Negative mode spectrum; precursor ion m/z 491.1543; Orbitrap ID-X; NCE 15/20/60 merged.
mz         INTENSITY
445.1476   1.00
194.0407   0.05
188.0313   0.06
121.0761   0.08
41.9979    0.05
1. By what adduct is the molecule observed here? [M+HCOO]-
2. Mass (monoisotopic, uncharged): 446.1566
3. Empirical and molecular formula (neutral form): C22H21F3N4O3
4. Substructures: amide; benzene ring; piperidine; furan; pyrazole; trifluoromethyl
5. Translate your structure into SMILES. O=C(NCc1ccco1)c1cc(C2CCN(C(=O)c3cccc(C(F)(F)F)c3)CC2)[nH]n1
